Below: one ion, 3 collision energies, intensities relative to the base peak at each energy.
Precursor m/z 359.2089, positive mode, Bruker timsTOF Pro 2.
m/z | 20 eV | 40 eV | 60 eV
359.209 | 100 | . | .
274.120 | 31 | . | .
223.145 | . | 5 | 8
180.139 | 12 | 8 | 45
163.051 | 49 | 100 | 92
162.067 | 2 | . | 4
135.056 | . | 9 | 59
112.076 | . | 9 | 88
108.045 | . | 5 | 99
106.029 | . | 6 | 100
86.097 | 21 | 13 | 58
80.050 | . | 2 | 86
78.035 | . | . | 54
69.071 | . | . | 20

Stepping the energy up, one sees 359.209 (C19H27N4O3+) lose its lead to 106.029 (C6H4NO+).
adduct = [M+H]+
formula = C19H26N4O3
smiles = c1cc(C(=O)NC)ncc1C(=O)NC1CCC(C(=O)N2CCCCC2)C1
